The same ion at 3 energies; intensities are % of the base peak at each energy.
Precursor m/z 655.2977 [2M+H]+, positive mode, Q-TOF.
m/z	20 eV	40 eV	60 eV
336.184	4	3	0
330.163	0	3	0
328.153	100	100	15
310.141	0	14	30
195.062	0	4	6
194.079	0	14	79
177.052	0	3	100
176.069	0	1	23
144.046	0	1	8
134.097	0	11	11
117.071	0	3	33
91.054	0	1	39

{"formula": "C15H17N7O2", "smiles": "Cc1nc(C(=O)NC(CO)Cc2ccccc2)nn1-c1nnc[nH]1", "name": "N-(1-hydroxy-3-phenylpropan-2-yl)-5-methyl-1-(4H-1,2,4-triazol-3-yl)-1H-1,2,4-triazole-3-carboxamide"}
